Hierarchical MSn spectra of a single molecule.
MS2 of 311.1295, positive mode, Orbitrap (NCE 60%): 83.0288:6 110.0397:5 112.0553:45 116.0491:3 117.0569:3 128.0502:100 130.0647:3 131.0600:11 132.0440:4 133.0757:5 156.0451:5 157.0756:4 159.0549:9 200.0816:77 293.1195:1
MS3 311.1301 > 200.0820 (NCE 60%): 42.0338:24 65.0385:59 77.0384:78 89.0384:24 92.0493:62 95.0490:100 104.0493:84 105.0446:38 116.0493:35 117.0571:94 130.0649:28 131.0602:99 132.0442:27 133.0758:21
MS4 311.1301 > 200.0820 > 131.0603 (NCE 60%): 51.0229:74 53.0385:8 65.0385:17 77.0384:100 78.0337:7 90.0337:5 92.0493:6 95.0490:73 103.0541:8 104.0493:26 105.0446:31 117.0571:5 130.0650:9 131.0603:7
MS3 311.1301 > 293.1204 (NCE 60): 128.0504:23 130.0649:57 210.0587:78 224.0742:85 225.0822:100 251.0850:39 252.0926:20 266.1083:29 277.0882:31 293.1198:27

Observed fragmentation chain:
C17H16FN4O+ -(C6H6FN)-> C11H10N3O+
C17H16FN4O+ -(H2O)-> C17H14FN4+
{"adduct": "[M+H]+", "formula": "C17H15FN4O", "smiles": "Cc1cc(NC(=O)c2ccc(F)c(C)n2)n(-c2ccccc2)n1"}
